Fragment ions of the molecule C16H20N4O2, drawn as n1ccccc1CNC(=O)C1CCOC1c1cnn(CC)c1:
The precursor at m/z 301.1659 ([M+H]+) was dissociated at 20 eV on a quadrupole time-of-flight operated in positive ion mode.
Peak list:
m_z <- c(92.049, 97.029, 109.077, 110.074, 135.056, 149.108, 165.102, 167.118, 177.103, 187.085, 193.097, 205.098, 206.094, 283.156, 301.167)
int <- c(16, 15, 72, 2, 100, 2, 4, 29, 4, 6, 61, 67, 3, 7, 9)
ion <- c("C6H6N+", "C5H5O2+", "C6H9N2+", NA, "C7H7N2O+", "C9H13N2+", "C9H13N2O+", "C9H15N2O+", "C10H13N2O+", "C11H11N2O+", "C10H13N2O2+", "C11H13N2O2+", "C10H12N3O2+", "C16H19N4O+", "C16H21N4O2+")
